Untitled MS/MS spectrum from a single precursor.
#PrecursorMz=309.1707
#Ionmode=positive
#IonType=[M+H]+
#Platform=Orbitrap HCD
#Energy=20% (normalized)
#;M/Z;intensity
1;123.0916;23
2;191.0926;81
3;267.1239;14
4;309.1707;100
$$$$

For [M+H]+ the neutral molecule weighs 309.1707 - 1.0073 = 308.1634.
Entry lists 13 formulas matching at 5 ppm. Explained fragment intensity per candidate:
C8H18F2N10O +0.4 ppm, 100%
C18H20N4O -0.9 ppm, 100%
C15H21FN4O2 -4.6 ppm, 88%
Candidate C18H20N4O preferred (-0.9 ppm, RDBE 11); candidates such as C8H18F2N10O achieve the same coverage only with more heteroatom kinds.
Fragment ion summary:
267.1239 C15H15N4O+, loss of C3H6
191.0926 C9H11N4O+, loss of C9H10
123.0916 C7H11N2+, loss of C11H10N2O
Q: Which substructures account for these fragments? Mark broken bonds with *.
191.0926 *c1noc(-c2cnc3n2CCCC3)n1
123.0916 *c1cnc2n1CCCC2
Compound: CC(Cc1noc(-c2cnc3n2CCCC3)n1)c1ccccc1; Formula: C18H20N4O
